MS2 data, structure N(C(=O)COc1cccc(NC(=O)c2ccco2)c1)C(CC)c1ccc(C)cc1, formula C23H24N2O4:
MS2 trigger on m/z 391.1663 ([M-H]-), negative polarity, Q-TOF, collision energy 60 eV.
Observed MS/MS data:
[(67.0187 : 26) C4H3O-, (133.0411 : 27) C7H5N2O-, (134.0249 : 1000) C7H4NO2-, (144.0454 : 126) C9H6NO-, (147.0317 : 50) C8H5NO2-, (158.0231 : 27) C9H4NO2-, (172.0404 : 229) C10H6NO2-, (173.0486 : 56) C10H7NO2-, (174.0546 : 44) C10H8NO2-, (199.0258 : 27), (199.0292 : 22), (200.0352 : 188) C11H6NO3-, (202.0524 : 40) C11H8NO3-]
